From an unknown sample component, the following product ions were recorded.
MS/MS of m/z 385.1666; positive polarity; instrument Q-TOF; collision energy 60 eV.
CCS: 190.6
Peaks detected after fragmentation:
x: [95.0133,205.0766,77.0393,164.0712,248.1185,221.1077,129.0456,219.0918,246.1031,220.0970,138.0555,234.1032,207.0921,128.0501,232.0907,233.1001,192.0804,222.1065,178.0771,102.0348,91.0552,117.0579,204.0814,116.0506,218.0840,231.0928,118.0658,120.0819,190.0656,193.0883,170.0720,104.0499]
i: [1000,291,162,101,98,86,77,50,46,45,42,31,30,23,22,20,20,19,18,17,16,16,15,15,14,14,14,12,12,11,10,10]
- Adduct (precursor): [M+H]+
- What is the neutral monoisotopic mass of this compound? 384.1586
- Which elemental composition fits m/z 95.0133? C5H3O2+
- what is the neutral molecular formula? C23H20N4O2
- Predicted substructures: amide, aniline nitrogen, benzene ring, piperazine, furan
- Translate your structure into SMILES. O=C(c1ccco1)N1CCN(c2nnc(-c3ccccc3)c3ccccc23)CC1
- Name: 1-[4-(furan-2-carbonyl)piperazin-1-yl]-4-phenylphthalazine
